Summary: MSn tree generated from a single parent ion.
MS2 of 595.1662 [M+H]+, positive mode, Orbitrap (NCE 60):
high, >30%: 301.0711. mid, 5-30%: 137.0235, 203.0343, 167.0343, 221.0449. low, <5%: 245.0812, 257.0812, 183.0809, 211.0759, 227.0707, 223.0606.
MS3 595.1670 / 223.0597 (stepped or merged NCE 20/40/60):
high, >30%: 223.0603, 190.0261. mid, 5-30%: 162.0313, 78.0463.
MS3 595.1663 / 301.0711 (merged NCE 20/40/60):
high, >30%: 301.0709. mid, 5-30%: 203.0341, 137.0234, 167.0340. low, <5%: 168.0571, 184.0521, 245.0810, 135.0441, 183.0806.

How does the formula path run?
C27H31O15+, minus C16H20O10 gives C11H11O5+
C27H31O15+, minus C11H18O9 gives C16H13O6+
FORMULA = C27H30O15
CLASS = Coumarin glycosides
NP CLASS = Shikimates and Phenylpropanoids; Coumarins; Simple coumarins
SMILES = COc1cc(OC2OC(COC3OCC(O)(CO)C3O)C(O)C(O)C2O)c2c(-c3ccc(O)c(O)c3)cc(=O)oc2c1
REPORTED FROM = Hintonia standleyana, Hintonia latiflora
